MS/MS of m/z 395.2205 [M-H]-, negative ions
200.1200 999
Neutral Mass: 396.2274
Formula: C21H28N6O2
Fragments: 200.1200 C12H14N3-
Smiles: COCCn1nc(C)c(NC(=O)N2CCC(c3c[nH]c4ncccc34)CC2)c1C
Instrument: Bruker timsTOF Pro 2
Collision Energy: 40 eV
Ccs: 194.8
